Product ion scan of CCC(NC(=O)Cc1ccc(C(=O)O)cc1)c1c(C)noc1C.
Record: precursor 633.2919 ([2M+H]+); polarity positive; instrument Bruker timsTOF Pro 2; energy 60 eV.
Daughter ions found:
m/z=81.0701 | I=167
m/z=119.0486 | I=121 | ann=C8H7O+
m/z=135.0437 | I=124 | ann=C8H7O2+
m/z=138.0920 | I=999 | ann=C8H12NO+
m/z=225.1388 | I=61 | ann=C15H17N2+
m/z=299.1407 | I=471 | ann=C17H19N2O3+
m/z=317.1496 | I=61 | ann=C17H21N2O4+
Ion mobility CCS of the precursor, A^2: 243.2
